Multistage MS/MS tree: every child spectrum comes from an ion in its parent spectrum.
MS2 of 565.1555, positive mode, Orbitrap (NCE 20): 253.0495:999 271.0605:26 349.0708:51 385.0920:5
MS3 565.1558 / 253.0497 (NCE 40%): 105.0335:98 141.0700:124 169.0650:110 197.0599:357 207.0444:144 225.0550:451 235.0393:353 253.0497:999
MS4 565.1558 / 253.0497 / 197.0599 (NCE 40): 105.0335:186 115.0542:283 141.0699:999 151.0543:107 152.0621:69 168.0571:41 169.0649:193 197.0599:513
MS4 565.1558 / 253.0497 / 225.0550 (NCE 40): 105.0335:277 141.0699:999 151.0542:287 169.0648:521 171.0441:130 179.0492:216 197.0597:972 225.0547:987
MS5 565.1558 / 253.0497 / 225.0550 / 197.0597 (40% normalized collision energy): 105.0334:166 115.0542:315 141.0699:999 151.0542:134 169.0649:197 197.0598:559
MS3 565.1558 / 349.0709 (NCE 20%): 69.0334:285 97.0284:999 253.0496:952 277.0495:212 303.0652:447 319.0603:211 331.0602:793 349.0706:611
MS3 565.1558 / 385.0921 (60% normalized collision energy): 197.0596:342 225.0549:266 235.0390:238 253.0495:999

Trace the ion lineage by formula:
C26H29O14+, minus C11H20O10 gives C15H9O4+, minus C2O2 gives C13H9O2+
C26H29O14+, minus C11H20O10 gives C15H9O4+, minus CO gives C14H9O3+, minus CO gives C13H9O2+
C26H29O14+, minus C6H16O8 gives C20H13O6+
C26H29O14+, minus C6H12O6 gives C20H17O8+
1. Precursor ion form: [M+H]+
2. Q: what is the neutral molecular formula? C26H28O14
3. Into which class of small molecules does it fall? Benzenoids > Anthracenes > Anthraquinones
4. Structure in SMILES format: O=C1c2ccccc2C(=O)c2c1cc(OC1OC(COC3OCC(O)C(O)C3O)C(O)C(O)C1O)c(CO)c2O
5. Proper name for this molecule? Lucidin-3-O-primveroside
